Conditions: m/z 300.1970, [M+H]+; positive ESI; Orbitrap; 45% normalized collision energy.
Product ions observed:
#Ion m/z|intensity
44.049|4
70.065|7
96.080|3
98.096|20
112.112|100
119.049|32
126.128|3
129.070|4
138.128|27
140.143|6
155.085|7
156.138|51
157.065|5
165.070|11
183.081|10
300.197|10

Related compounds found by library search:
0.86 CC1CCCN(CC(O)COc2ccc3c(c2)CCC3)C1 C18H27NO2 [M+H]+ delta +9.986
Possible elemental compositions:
C16H26FNO3 (+0.2 ppm), C14H28F3NS (+0.9 ppm), C19H25NO2 (+4.0 ppm); 8 CHNOPSFCl formulas within 5 ppm
Formula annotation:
C19H25NO2
Determine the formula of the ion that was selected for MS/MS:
C19H26NO2+
Fragment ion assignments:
156.138 C9H18NO+; 138.128 C9H16N+; 112.112 C7H14N+
Output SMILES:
CC1CCN(CC(O)COc2ccc3ccccc3c2)CC1
